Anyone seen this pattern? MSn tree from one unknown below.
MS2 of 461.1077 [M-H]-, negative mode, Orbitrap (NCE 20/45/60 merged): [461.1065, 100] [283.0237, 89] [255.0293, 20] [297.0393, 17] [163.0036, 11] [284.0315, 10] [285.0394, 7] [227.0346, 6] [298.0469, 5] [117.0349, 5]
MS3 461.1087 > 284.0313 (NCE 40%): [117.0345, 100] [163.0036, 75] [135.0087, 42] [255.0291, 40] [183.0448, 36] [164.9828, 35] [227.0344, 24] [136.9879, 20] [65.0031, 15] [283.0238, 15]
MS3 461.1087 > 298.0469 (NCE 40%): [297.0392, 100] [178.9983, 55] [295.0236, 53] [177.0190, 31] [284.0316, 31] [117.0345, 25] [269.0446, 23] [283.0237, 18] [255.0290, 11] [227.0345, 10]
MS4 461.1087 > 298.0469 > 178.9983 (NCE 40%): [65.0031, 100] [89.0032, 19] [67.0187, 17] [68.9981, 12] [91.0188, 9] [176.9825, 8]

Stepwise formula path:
C22H21O11- -(C7H13O5)-> C15H8O6-
C22H21O11- -(C6H11O5)-> C16H10O6-
{"formula": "C22H22O11", "class": "Flavonoids / Flavonoid glycosides", "np_class": "Shikimates and Phenylpropanoids / Flavonoids", "smiles": "COc1c(OC2OC(CO)C(O)C(O)C2O)cc2oc(-c3ccc(O)cc3)cc(=O)c2c1O", "name": "Homoplantaginin"}
